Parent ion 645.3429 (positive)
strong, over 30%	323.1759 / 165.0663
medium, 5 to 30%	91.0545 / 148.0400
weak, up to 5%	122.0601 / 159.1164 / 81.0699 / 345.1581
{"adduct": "[2M+H]+", "formula": "C20H22N2O2", "fragments": "323.1759 C20H23N2O2+; 165.0663 C8H9N2O2+; 148.0400 C8H6NO2+; 91.0545 C7H7+", "smiles": "NC(=O)c1cccc(C(=O)NC2CCC(c3ccccc3)CC2)c1", "instrument": "Bruker timsTOF Pro 2", "collision_energy": "20/40/60 eV combined", "ccs": "274.3"}
